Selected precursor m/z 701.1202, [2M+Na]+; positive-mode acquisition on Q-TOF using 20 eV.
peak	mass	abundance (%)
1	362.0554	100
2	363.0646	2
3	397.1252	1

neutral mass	339.0653
formula	C15H12F3N3OS
